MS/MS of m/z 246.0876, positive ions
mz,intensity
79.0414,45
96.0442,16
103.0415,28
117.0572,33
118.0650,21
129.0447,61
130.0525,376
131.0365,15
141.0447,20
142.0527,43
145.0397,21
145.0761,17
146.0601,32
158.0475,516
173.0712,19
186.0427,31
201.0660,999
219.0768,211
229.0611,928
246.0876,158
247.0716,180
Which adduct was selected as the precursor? [M+H]+. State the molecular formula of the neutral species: C12H11N3O3. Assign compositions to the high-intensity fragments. 229.0611 C12H9N2O3+, 201.0660 C11H9N2O2+, 158.0475 C9H6N2O+. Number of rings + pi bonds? 9. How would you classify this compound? Organoheterocyclic compounds > Pyridines and derivatives > Bipyridines and oligopyridines. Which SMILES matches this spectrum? COc1cc(C(N)=O)nc(-c2ccccn2)c1O. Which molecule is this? Dipyrimicin B. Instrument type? Orbitrap ID-X. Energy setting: NCE 20/30/60 merged.
